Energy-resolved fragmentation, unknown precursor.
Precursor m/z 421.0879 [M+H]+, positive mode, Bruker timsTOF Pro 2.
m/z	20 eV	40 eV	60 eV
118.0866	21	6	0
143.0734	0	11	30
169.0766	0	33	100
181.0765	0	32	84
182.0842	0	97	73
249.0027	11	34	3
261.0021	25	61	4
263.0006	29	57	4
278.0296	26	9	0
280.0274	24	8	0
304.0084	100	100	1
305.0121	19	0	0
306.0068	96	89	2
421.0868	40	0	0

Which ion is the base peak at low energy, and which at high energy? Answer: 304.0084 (C13H11BrN3O+) and 169.0766 (C11H9N2+), respectively.
1. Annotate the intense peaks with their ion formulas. 304.0084 C13H11BrN3O+, 278.0296 C12H13BrN3+, 261.0021 C12H10BrN2+, 249.0027 C11H10BrN2+, 182.0842 C12H10N2+, 181.0765 C12H9N2+, 169.0766 C11H9N2+, 118.0866 C5H12NO2+
2. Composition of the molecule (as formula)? C18H21BrN4O3
3. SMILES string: COC(=O)CCCNC(=O)N1CCc2[nH]cnc2C1c1ccc(Br)cc1
